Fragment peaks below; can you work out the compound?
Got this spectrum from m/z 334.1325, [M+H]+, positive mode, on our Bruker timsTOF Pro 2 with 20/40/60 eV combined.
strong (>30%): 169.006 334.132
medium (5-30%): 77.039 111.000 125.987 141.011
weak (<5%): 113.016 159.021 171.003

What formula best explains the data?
C17H20ClN3O2
Compound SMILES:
COc1cc(C(=O)N2CCC(Cc3ncc[nH]3)CC2)ccc1Cl
Known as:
1-(4-chloro-3-methoxybenzoyl)-4-[(1H-imidazol-2-yl)methyl]piperidine
